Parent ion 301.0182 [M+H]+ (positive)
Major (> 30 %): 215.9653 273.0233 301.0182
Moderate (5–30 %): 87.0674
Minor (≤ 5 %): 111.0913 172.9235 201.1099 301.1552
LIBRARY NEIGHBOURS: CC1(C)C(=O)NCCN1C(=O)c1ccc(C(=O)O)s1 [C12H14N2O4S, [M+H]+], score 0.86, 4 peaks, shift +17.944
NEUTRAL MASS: 300.0110
FORMULA: C11H13BrN2O3
FRAGMENTS: 273.0233 C10H14BrN2O2+; 215.9653 C7H7BrNO2+; 87.0674 C4H9NO+
RDBE: 6
SMILES: C1(=O)NCCN(C(=O)c2ccc(Br)o2)C1CC
NAME: 4-[(5-bromofuran-2-yl)carbonyl]-3-ethylpiperazin-2-one
INSTRUMENT: Orbitrap ID-X
COLLISION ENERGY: NCE 15%
